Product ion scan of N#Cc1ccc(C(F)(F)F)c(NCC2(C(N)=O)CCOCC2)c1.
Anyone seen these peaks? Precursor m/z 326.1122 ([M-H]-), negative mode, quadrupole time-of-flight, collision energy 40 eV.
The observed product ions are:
       m/z         RA
   97.0165       0.02
   98.0607       0.21
  108.0449       0.07
  110.0604       0.14
  126.0563       0.41
  128.0718       1.00
  185.0327       0.05
  193.0769       0.17
